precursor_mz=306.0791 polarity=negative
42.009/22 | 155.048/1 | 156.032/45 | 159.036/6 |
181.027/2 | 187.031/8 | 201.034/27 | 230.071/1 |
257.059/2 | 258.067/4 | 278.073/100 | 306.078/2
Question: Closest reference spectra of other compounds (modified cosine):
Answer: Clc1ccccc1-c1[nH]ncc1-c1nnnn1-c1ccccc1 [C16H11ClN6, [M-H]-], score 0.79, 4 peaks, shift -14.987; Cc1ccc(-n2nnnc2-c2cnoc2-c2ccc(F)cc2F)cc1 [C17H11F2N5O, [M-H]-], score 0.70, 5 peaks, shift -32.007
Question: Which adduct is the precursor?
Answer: [M-H]-
Question: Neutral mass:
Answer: 307.0869
Question: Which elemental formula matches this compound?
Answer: C16H10FN5O
Question: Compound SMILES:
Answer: Fc1ccccc1-c1oncc1-c1nnnn1-c1ccccc1
Question: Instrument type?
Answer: Orbitrap ID-X
Question: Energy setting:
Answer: 30% (normalized)
